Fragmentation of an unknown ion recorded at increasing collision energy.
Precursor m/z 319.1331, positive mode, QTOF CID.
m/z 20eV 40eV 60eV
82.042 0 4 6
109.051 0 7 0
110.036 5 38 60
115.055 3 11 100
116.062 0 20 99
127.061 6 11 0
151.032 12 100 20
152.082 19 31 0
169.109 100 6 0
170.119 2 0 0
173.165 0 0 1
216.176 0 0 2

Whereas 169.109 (C7H13N4O+) is the most intense fragment under gentle conditions, 115.055 (C9H7+) prevails under harsh ones.
adduct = [M+H]+
fragments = 169.109 C7H13N4O+; 152.082 C7H10N3O+; 151.032 C9H8Cl+; 127.061 C4H7N4O+; 116.062 C9H8+; 115.055 C9H7+; 110.036 C4H4N3O+
formula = C16H19ClN4O
smiles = CC(C)n1ccc(NC(=O)NC2CCc3c(Cl)cccc32)n1
